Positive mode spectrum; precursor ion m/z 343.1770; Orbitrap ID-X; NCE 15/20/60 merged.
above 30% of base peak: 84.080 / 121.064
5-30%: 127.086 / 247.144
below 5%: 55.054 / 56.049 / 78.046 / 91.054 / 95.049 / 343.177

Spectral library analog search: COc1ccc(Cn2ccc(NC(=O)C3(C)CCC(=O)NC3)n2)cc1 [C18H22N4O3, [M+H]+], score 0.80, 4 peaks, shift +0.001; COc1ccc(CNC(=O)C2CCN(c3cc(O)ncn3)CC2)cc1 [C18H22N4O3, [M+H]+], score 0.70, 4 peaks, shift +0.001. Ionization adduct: [M+H]+. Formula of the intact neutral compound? C18H22N4O3. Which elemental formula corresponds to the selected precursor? C18H23N4O3+. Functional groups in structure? methoxy, urea, benzene ring, piperidine. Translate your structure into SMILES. COc1ccc(CNC(=O)N2CCCC(Oc3cnccn3)C2)cc1.
